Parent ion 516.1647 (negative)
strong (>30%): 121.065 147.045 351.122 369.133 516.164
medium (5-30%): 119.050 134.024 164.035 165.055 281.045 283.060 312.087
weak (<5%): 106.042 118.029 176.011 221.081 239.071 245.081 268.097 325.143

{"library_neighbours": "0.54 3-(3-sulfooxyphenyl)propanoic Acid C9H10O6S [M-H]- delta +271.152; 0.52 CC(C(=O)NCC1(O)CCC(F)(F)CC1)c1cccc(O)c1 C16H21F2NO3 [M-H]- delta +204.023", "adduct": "[M-H]-", "candidate_formulas": "C22H27ClF3N5O4 (+3.1 ppm), C29H27NO8 (-3.3 ppm), C16H29ClFN7O9 (+4.0 ppm); 194 CHNOPSFCl formulas within 5 ppm", "formula": "C29H27NO8", "smiles": "O=C(O)CCc1cc(C(=O)c2ccc(OC3CCCC3)cc2O)ccc1OCc1ccc2c(=O)[nH]oc2c1", "instrument": "Orbitrap ID-X", "collision_energy": "NCE 20/30/60 merged"}
